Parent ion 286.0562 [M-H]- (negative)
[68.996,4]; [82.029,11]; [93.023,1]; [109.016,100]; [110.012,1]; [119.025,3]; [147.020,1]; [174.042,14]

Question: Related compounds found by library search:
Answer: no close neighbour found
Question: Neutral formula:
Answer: C10H8F3N5O2
Question: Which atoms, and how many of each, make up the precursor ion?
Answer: C10H7F3N5O2-
Question: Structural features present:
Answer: amide; pyridine; trifluoromethyl
Question: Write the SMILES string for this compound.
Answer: O=C(Nc1nnc[nH]1)c1ccc(OCC(F)(F)F)nc1
Question: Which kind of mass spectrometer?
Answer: Bruker timsTOF Pro 2
Question: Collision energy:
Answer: 60 eV
Question: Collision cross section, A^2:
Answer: 158.4
